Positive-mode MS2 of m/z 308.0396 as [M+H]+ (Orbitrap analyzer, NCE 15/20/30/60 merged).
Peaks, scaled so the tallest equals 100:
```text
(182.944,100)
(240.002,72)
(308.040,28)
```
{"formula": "C13H14BrN3O", "name": "2-bromo-N-[3-(1H-imidazol-1-yl)propyl]benzamide", "smiles": "c1cccc(C(=O)NCCCn2ccnc2)c1Br"}
